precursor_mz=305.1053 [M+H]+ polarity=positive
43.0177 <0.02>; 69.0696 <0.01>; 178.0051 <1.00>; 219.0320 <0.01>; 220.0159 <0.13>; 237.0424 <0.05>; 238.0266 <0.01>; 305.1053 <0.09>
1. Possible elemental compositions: C16H17ClN2O2 (+0.6 ppm), C11H22F2O3S2 (+0.6 ppm), C15H17N2O3P (+1.1 ppm); 25 CHNOPSFCl formulas within 5 ppm
2. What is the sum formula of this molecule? C16H17ClN2O2
3. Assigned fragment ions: 237.0424 C11H10ClN2O2+; 220.0159 C11H7ClNO2+; 178.0051 C9H5ClNO+
4. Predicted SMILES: Cc1onc(-c2ccccc2Cl)c1C(=O)NC1CCCC1
5. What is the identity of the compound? 3-(2-chlorophenyl)-N-cyclopentyl-5-methyl-1,2-oxazole-4-carboxamide
6. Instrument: Orbitrap ID-X
7. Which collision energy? 30% (normalized)
